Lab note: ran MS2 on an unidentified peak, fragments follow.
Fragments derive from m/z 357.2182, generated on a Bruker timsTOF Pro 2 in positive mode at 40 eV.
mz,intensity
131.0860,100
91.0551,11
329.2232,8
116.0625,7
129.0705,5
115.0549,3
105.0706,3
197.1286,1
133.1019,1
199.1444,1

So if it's [M+H]+, the molecule itself is 357.2182 - 1.0073 = 356.2109 Da.
Only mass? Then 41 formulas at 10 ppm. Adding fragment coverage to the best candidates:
C14H28N8OS +0.7 ppm, 100%
C21H28N2O3 +2.6 ppm, 100%
C15H29N6O2P +5.5 ppm, 100%
Result: C21H28N2O3 (+2.6 ppm, RDBE 9). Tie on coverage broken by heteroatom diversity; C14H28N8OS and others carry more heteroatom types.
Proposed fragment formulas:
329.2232 C20H29N2O2+, loss of carbon monoxide (CO)
131.0860 C10H11+, loss of C11H18N2O3
129.0705 C10H9+, loss of C11H20N2O3
116.0625 C9H8+, loss of C12H21N2O3
91.0551 C7H7+, loss of C14H22N2O3
Hit: (2R,5S)-5-{1-[1-(3-methylphenyl)cyclopropanecarbonyl]piperidin-4-yl}oxolane-2-carboxamide, C21H28N2O3, Cc1cccc(C2(C(=O)N3CCC(C4CCC(C(N)=O)O4)CC3)CC2)c1
